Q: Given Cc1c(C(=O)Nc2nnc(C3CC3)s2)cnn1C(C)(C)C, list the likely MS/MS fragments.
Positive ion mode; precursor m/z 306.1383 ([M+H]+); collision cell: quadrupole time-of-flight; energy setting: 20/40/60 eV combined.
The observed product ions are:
109.0399 [100] (C5H5N2O+) | 306.1392 [30] (C14H20N5OS+) | 165.1027 [16] (C9H13N2O+) | 250.0763 [14] (C10H12N5OS+) | 142.0437 [12] (C5H8N3S+) | 82.0289 [2]
